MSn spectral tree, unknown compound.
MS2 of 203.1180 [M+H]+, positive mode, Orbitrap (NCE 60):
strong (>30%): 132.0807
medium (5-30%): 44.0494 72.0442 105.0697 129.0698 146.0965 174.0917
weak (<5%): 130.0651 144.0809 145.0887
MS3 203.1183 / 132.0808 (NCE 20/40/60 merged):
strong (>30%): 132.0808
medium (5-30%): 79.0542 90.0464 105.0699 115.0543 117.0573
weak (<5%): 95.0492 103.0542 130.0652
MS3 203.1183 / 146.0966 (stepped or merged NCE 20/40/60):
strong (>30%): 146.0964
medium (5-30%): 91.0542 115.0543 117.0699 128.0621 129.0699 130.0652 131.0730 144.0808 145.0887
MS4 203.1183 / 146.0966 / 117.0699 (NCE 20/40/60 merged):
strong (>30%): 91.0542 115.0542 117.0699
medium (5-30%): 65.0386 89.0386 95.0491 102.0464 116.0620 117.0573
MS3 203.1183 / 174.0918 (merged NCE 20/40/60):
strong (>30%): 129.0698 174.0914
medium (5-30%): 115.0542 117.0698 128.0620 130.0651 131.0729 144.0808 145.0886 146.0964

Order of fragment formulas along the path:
C12H15N2O+, minus C3H5NO gives C9H10N+
C12H15N2O+, minus C2H3NO gives C10H12N+, minus CH3N gives C9H9+
C12H15N2O+, minus CH3N gives C11H12NO+
1. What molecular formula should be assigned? C12H14N2O
2. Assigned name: L-Praziquanamine
3. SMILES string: c12ccccc1C1CNCC(=O)N1CC2
